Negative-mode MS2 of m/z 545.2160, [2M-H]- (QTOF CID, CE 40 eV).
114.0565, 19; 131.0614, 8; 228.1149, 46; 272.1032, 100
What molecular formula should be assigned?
C14H15N3O3
Give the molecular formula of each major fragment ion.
272.1032 C14H14N3O3-, 228.1149 C13H14N3O-, 131.0614 C8H7N2-, 114.0565 C5H8NO2-
SMILES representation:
c1ccc2cnn(CC(=O)N3CCC(C(=O)O)C3)c2c1
